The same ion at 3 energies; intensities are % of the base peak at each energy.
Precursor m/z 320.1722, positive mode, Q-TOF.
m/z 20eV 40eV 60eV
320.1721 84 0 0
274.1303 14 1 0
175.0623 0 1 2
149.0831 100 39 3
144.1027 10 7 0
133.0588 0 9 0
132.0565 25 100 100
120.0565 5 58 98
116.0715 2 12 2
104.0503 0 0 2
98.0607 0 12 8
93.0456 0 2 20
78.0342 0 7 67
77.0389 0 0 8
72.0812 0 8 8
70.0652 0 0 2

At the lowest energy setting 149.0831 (C7H9N4+) is the base peak; at the highest, 132.0565 (C7H6N3+) is.
Identify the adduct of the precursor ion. [M+H]+. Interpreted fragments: 274.1303 C13H16N5O2+, 149.0831 C7H9N4+, 144.1027 C7H14NO2+, 132.0565 C7H6N3+, 120.0565 C6H6N3+, 116.0715 C5H10NO2+, 98.0607 C5H8NO+, 93.0456 C5H5N2+. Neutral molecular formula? C15H21N5O3. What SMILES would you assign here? CCOC(=O)NC(C(=O)NCc1nnc2ccccn12)C(C)C. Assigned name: ethyl N-{2-methyl-1-[({[1,2,4]triazolo[4,3-a]pyridin-3-yl}methyl)carbamoyl]propyl}carbamate.
